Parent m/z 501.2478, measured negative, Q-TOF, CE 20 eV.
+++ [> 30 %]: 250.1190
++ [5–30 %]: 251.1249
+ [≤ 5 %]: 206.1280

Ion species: [2M-H]-. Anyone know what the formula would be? C12H17N3O3. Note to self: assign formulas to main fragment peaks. 250.1190 C12H16N3O3-; 206.1280 C11H16N3O-. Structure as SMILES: Cc1nn(C)c(C)c1C(=O)N1CCC(C(=O)O)C1. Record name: 1-(1,3,5-trimethyl-1H-pyrazole-4-carbonyl)pyrrolidine-3-carboxylic acid.
